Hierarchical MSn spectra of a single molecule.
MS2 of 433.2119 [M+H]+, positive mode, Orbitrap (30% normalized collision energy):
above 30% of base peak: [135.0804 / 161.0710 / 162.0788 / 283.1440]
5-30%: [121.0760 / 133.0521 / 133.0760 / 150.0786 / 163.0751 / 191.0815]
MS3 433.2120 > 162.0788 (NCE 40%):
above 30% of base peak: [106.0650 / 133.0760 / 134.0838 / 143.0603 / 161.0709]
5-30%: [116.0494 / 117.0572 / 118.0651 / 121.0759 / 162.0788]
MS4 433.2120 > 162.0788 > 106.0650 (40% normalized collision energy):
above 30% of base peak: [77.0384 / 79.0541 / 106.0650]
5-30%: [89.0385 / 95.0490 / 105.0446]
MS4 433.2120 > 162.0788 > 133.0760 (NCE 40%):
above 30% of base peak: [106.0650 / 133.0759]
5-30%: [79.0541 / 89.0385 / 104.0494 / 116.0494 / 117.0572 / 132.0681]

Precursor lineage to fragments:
C26H29N2O4+ -(C17H19O3)-> C9H10N2O+ -(C2H2NO)-> C7H8N+
C26H29N2O4+ -(C17H19O3)-> C9H10N2O+ -(CHO)-> C8H9N2+
formula: C26H28N2O4
smiles: Cc1cccc(C)c1OCC(=O)Nc1cccc(NC(=O)COc2c(C)cccc2C)c1
